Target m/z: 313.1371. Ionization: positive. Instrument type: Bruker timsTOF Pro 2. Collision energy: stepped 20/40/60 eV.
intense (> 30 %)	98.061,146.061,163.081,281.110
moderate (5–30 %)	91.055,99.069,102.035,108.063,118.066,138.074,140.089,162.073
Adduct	[M+H]+
Neutral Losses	CH4O (methanol) to 281.110
Formula	C15H18F2N2O3
Groups	amide, methoxy, nitrile, benzene ring
Smiles	COCCN(CC(F)F)C(=O)C(C)Oc1cccc(C#N)c1
